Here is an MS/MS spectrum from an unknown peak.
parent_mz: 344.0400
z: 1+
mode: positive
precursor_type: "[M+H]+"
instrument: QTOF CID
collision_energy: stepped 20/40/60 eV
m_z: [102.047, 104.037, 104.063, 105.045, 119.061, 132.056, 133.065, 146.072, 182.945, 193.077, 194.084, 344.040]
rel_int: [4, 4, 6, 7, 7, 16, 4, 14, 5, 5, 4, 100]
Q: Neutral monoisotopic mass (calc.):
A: 343.0320
Q: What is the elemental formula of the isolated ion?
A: C16H15BrN3O+
Q: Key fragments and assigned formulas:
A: 146.072 C8H8N3+, 132.056 C7H6N3+, 105.045 C6H5N2+
Q: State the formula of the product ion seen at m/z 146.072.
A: C8H8N3+
Q: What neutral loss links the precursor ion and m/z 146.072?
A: C8H7BrO
Q: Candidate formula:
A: C16H14BrN3O
Q: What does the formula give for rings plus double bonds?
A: 11
Q: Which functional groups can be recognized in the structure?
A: aniline nitrogen; nitrile; benzene ring; pyridine; morpholine; aryl bromide
Q: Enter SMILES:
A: c1ccc(C2CN(c3ccc(C#N)nc3)CCO2)cc1Br
Q: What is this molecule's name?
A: 5-[2-(3-bromophenyl)morpholin-4-yl]pyridine-2-carbonitrile
